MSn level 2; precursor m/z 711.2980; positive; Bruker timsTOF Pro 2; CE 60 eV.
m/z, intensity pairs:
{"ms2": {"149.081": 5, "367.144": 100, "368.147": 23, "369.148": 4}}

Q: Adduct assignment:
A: [2M+Na]+
Q: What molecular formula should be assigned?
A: C19H21FN2O3
